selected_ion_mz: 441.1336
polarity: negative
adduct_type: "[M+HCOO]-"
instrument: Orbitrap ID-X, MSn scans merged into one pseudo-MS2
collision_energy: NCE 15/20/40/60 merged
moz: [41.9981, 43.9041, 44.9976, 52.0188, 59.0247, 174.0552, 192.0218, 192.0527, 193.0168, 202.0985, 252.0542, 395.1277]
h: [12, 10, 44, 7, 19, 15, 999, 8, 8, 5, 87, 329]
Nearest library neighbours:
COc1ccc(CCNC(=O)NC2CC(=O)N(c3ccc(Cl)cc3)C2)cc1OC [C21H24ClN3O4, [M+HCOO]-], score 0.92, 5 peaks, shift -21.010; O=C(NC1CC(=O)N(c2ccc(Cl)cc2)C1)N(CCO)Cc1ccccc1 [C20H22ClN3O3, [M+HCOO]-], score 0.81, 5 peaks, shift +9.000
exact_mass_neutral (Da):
396.1353
Suggest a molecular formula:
C21H21ClN4O2
Q: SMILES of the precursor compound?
C1(=O)CC(NC(=O)NCc2ccc3[nH]c(C)cc3c2)CN1c1ccc(Cl)cc1
